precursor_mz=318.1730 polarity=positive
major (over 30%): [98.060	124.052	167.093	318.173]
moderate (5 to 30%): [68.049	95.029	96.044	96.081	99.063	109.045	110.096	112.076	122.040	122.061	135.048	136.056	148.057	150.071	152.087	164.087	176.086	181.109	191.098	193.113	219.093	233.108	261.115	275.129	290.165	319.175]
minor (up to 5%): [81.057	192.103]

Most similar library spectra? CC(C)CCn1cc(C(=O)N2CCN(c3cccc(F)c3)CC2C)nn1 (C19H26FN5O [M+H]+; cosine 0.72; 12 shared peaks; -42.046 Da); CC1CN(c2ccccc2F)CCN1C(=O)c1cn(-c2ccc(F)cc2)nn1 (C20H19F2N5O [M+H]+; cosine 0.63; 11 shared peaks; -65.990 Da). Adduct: [M+H]+. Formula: C16H20FN5O. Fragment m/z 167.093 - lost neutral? C9H10FN. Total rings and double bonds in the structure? 9. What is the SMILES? Cc1c(C(=O)N2CCN(c3cccc(F)c3)CC2C)nnn1C. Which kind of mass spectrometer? Bruker timsTOF Pro 2. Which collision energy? stepped 20/40/60 eV. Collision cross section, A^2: 173.6.
